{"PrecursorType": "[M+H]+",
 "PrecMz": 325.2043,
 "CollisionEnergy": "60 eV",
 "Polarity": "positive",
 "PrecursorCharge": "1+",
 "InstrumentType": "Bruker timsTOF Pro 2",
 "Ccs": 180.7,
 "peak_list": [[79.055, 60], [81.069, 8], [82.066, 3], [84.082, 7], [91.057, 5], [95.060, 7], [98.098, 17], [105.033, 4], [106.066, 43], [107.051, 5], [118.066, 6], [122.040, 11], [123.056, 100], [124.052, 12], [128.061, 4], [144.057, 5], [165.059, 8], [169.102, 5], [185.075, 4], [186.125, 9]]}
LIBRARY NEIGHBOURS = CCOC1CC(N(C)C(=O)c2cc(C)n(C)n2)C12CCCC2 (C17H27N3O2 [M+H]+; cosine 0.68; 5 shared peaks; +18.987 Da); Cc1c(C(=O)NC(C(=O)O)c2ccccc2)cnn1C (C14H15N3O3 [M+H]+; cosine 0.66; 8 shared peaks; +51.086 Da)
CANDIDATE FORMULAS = C16H33FOS2 (+4.1 ppm), C11H26ClFN8 (+5.3 ppm), C19H24N4O (+6.2 ppm), C9H22F2N10O (+7.4 ppm), C11H23F3N8 (-8.5 ppm); 23 CHNOPSFCl formulas within 10 ppm
FORMULA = C19H24N4O
FRAGMENTS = 123.056 C6H7N2O+; 106.066 C7H8N+; 95.060 C5H7N2+
NAME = 3,5-dimethyl-N-[(6-methylpyridin-2-yl)methyl]-N-(prop-2-yn-1-yl)-1-propyl-1H-pyrazole-4-carboxamide
SMILES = C#CCN(Cc1cccc(C)n1)C(=O)c1c(C)nn(CCC)c1C
